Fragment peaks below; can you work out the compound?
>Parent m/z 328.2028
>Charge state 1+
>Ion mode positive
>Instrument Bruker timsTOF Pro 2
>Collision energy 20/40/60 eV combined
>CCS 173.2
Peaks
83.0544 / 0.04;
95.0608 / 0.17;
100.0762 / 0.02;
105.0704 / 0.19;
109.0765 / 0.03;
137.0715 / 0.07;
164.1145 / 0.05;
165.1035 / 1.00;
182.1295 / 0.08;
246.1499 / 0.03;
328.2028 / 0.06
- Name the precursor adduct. [M+H]+
- Uncharged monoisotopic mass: 327.1947
- Main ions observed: 246.1499 C15H20NO2+; 182.1295 C9H16N3O+; 165.1035 C9H13N2O+; 137.0715 C7H9N2O+; 109.0765 C6H9N2+; 105.0704 C8H9+; 95.0608 C5H7N2+
- Deduce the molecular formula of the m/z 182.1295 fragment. C9H16N3O+
- From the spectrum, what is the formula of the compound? C19H25N3O2
- What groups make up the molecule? amide; benzene ring; pyrazole
- Structure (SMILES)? CC(CC(=O)NC1CCCOC1c1cnn(C)c1)c1ccccc1
